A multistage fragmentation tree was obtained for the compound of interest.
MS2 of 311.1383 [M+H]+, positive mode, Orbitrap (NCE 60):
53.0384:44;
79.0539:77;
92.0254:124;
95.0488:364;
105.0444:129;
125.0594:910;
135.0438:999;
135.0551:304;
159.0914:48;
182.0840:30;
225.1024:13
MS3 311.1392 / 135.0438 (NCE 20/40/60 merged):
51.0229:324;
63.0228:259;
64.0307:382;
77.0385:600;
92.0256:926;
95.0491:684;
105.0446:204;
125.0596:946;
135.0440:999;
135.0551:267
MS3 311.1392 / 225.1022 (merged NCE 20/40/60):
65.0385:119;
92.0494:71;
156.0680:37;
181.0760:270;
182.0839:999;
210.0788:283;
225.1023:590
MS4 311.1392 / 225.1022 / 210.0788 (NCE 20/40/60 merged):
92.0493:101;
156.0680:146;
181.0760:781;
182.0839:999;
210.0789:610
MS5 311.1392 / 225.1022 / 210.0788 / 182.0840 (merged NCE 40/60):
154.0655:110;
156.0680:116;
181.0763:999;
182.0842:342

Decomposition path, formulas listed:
C18H19N2O3+, minus C10H12N2O gives C8H7O2+
C18H19N2O3+, minus C4H6O2 gives C14H13N2O+, minus CH3 gives C13H10N2O+, minus CO gives C12H10N2+
Question: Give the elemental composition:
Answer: C18H18N2O3
Question: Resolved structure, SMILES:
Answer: COc1cccc(C(=O)N2CC(C)C(=O)Nc3ccccc32)c1
